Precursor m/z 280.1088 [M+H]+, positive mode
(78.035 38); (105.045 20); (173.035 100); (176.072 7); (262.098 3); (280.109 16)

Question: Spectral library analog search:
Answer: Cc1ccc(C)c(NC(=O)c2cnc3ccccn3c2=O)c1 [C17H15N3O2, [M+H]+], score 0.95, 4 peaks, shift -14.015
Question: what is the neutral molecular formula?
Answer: C16H13N3O2
Question: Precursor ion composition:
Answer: C16H14N3O2+
Question: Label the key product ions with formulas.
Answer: 262.098 C16H12N3O+, 173.035 C9H5N2O2+
Question: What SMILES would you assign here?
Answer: c1cccn2c(=O)c(C(=O)Nc3ccccc3C)cnc12
Question: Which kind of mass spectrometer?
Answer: Bruker timsTOF Pro 2
Question: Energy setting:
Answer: 20/40/60 eV combined
Question: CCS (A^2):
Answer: 159.0
